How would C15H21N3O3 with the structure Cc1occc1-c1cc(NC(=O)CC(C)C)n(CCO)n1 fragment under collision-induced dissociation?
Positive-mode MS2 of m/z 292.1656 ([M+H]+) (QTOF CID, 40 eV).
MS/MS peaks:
(208.1087 1.00)|(164.0824 0.64)|(136.0874 0.34)|(180.1136 0.22)|(119.0610 0.18)|(122.0678 0.13)|(147.0616 0.13)|(190.0981 0.12)
